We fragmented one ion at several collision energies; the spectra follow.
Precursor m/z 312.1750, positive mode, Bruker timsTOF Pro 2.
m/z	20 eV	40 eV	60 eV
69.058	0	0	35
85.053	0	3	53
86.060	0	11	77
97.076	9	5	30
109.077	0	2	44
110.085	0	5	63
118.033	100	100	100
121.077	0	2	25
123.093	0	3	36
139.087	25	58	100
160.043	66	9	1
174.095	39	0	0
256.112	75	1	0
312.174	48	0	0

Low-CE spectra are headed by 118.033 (C4H8NOS+); high-CE spectra are headed by 139.087 (C7H11N2O+).
Q: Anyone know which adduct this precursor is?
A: [M+H]+
Q: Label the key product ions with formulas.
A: 256.112 C11H18N3O2S+, 174.095 C8H16NOS+, 160.043 C6H10NO2S+, 139.087 C7H11N2O+, 123.093 C7H11N2+, 121.077 C7H9N2+, 118.033 C4H8NOS+, 110.085 C6H10N2+
Q: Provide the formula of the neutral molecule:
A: C15H25N3O2S
Q: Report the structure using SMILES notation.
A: Cc1n[nH]c(C)c1C1COCCN1C(=O)CSC(C)(C)C
